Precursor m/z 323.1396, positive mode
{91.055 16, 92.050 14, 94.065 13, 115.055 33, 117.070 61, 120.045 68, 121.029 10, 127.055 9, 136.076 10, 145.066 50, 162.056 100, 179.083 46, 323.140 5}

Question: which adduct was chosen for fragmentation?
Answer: [M+H]+
Question: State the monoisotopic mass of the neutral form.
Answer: 322.1317
Question: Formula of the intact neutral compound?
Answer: C19H18N2O3
Question: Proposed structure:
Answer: c1(NC(C)=O)ccc(C(=O)NCCc2cc3ccccc3o2)cc1
Question: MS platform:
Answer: Bruker timsTOF Pro 2
Question: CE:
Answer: stepped 20/40/60 eV
Question: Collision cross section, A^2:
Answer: 181.5
